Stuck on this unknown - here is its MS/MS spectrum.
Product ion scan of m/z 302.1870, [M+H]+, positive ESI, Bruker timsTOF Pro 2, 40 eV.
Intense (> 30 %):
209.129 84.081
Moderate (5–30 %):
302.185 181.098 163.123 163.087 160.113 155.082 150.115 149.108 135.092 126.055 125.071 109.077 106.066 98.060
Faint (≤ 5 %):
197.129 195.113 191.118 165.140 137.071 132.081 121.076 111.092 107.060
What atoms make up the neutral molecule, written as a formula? C17H23N3O2
Detected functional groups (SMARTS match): amide; lactam; aniline nitrogen; benzene ring; piperidine
Which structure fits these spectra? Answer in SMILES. O=C1CC(C(=O)N2CCCC(Nc3ccccc3)C2)CCN1
